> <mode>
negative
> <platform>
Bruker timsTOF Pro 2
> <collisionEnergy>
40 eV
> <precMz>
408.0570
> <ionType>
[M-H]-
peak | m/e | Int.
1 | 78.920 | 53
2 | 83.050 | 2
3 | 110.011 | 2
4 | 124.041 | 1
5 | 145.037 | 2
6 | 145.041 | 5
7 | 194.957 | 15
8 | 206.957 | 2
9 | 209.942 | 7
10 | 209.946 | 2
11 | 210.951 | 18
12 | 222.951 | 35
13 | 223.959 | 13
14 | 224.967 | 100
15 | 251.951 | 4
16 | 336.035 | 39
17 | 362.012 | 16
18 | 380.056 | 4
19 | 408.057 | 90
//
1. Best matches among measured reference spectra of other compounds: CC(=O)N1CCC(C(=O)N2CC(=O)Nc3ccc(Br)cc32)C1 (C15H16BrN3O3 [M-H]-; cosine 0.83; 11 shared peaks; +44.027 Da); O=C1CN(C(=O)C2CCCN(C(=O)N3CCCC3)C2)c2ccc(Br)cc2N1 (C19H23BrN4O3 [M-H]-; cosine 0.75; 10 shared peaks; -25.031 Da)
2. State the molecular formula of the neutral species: C17H20BrN3O4
3. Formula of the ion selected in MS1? C17H19BrN3O4-
4. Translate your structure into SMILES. CCOC(=O)N1CCCC(C(=O)N2CC(=O)Nc3cc(Br)ccc32)C1
